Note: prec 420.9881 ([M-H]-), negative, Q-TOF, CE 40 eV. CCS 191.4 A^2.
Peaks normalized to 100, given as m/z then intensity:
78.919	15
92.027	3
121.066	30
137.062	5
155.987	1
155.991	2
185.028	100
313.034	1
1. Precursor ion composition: C17H14BrN2O4S-
2. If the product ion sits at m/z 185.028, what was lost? C9H5BrN2O
3. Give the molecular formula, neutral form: C17H15BrN2O4S
4. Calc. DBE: 11
5. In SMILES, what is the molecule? CCOc1cccc(S(=O)(=O)Nc2noc(-c3ccccc3)c2Br)c1
